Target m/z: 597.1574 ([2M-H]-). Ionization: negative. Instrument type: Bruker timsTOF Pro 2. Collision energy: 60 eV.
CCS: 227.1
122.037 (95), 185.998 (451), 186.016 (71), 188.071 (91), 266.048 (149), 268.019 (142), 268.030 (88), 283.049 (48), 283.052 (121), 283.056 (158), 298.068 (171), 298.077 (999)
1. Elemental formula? C13H17NO5S
2. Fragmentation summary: 266.048 C12H12NO4S-, 185.998 C7H6O4S-, 122.037 C7H6O2-
3. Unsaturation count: 6
4. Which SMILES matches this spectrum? C=CC(C)NS(=O)(=O)c1ccc(OC)c(CC(=O)O)c1
